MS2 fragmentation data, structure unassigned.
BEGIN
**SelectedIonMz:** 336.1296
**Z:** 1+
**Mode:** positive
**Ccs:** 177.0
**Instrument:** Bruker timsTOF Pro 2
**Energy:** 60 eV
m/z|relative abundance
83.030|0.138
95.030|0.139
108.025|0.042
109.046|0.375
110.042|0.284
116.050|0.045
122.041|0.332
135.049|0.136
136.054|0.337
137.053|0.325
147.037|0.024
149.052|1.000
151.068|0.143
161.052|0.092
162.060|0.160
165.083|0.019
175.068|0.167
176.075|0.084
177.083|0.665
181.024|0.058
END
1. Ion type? [M+H]+
2. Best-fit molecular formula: C15H18FN5OS
3. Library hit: 1-ethyl-5-fluoro-2-({[4-(2-methoxyethyl)-4H-1,2,4-triazol-3-yl]sulfanyl}methyl)-1H-1,3-benzodiazole
4. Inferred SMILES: CCn1c(CSc2nncn2CCOC)nc2cc(F)ccc21
